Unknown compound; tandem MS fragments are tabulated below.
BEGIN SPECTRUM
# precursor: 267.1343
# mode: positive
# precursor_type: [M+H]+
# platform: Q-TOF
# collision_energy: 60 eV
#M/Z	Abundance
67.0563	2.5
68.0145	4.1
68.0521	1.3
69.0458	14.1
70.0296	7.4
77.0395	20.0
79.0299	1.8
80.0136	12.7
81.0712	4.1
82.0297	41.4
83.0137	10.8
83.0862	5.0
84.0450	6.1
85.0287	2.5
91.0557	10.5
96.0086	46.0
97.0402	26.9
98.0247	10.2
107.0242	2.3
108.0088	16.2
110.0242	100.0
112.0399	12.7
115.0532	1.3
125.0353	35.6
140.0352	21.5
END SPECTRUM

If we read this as [M+H]+, the neutral should be 267.1343 - 1.0073 = 266.1270 Da.
Formula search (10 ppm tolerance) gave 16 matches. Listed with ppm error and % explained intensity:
C13H18N2O4 +1.4 ppm, 91%
C11H20F2N2OS +2.2 ppm, 28%
C8H19ClN6O2 +4.6 ppm, 10%
C7H19N6O3P +5.3 ppm, 29%
C11H15FN6O -7.9 ppm, 32%
m/z 125.0353: C5H5N2O2+ (C13H18N2O4); unassigned (C11H15FN6O).
With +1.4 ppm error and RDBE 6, C13H18N2O4 fits the fragments better than the alternatives.
Explained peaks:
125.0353 C5H5N2O2+, loss of C8H14O2
110.0242 C5H4NO2+, loss of C8H15NO2
97.0402 C4H5N2O+, loss of C9H14O3
96.0086 C4H2NO2+, loss of C9H17NO2
82.0297 C4H4NO+, loss of C9H15NO3
Substructure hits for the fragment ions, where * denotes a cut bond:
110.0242 *Cc1ocnc1C(*)=O
97.0402 *NCc1ocnc1*
96.0086 *C(=O)c1ncoc1*
82.0297 *Cc1ocnc1*
With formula C13H18N2O4, the structure that explains the spectrum is COC(=O)c1ncoc1CNC(=O)CCCC1CC1.
